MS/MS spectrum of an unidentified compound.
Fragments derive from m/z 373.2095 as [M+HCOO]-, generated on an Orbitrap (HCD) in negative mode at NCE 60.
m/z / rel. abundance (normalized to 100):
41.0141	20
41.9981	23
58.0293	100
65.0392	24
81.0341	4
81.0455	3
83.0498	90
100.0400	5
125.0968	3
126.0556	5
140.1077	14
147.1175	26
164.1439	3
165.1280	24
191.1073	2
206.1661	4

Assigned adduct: [M+HCOO]-. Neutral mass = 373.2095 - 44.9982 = 328.2113 Da.
Elemental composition C15H28N4O4 (+0.7 ppm, RDBE 4), picked from 8 formulas within 5 ppm.
Working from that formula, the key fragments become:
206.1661 C12H20N3-, loss of C4H9NO6
165.1280 C11H17O-, loss of C5H12N4O5
140.1077 C8H14NO-, loss of C8H15N3O5
126.0556 C6H8NO2-, loss of C10H21N3O4
83.0498 C5H7O-, loss of C11H22N4O5
81.0341 C5H5O-, loss of C11H24N4O5
58.0293 C2H4NO-, loss of C14H25N3O5
41.9981 CNO-, loss of C15H29N3O5; cyanate
41.0141 CHN2-, loss of C15H28N2O6
Fragmentation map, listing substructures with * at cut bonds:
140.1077 *C(NC(C)=O)C(CC)CC
58.0293 *NC(C)=O
Final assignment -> Peramivir, C15H28N4O4, CCC(CC)C(NC(C)=O)C1C(N=C(N)N)CC(C(=O)O)C1O
